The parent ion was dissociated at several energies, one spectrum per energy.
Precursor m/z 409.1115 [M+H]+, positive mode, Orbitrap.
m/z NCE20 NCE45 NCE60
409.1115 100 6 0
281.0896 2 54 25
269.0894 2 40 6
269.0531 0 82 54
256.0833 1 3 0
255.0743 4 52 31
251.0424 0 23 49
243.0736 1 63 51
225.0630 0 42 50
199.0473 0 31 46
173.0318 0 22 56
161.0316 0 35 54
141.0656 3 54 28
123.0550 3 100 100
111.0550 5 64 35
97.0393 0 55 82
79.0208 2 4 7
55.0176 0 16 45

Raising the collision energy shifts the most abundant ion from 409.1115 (C18H16F3N4O4+) to 123.0550 (C6H7N2O+).
MS2 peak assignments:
281.0896 C14H12F3N2O+, 269.0894 C13H12F3N2O+, 269.0531 C12H8F3N2O2+, 255.0743 C12H10F3N2O+, 251.0424 C12H6F3N2O+, 243.0736 C11H10F3N2O+, 225.0630 C11H8F3N2+, 199.0473 C9H6F3N2+
Which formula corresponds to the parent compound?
C18H15F3N4O4
2D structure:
O=C1C=CN(c2c(F)cc(N3CC(CNc4ccon4)OC3=O)c(F)c2F)CC1
Record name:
Contezolid
